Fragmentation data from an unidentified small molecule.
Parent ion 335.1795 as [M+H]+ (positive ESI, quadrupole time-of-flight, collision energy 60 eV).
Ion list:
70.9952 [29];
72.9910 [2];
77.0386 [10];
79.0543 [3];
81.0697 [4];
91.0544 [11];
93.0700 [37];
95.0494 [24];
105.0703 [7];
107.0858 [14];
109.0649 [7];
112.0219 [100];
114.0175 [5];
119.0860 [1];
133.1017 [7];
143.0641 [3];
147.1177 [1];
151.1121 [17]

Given [M+H]+, one obtains M = 335.1795 - 1.0073 = 334.1722 Da.
A 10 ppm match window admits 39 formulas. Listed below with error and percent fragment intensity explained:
C11H26N8S2 +0.1 ppm, 80%
C15H27FN2O3S -1.3 ppm, 97%
C18H26N2O2S +2.2 ppm, 97%
C11H23FN8OS +6.8 ppm, 97%
C15H30N2O2S2 -7.9 ppm, 84%
Candidate C18H26N2O2S preferred (+2.2 ppm, RDBE 7); candidates such as C15H27FN2O3S achieve the same coverage only with more heteroatom kinds.
Consistent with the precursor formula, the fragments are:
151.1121 C10H15O+, loss of C8H12N2OS
112.0219 C5H6NS+, loss of C13H21NO2
107.0858 C8H11+, loss of C10H16N2O2S
95.0494 C6H7O+, loss of C12H20N2OS
93.0700 C7H9+, loss of C11H18N2O2S
Portions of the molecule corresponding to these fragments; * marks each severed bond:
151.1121 *C12CC3CC(C1)CC(O)(C3)C2
112.0219 *Cc1csc(C)n1
It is 2-(3-hydroxyadamantan-1-yl)-N-methyl-N-[(2-methyl-1,3-thiazol-4-yl)methyl]acetamide, C18H26N2O2S; SMILES string Cc1nc(CN(C)C(=O)CC23CC4CC(CC(O)(C4)C2)C3)cs1.
Stereochemistry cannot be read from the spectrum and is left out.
